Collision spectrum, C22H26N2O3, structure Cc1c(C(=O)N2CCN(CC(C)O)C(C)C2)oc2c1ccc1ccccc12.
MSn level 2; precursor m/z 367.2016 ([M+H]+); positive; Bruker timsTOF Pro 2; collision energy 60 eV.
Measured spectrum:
151.054 60
152.062 337
153.070 999
165.070 76
181.065 35
209.060 392
Collision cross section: 196.1
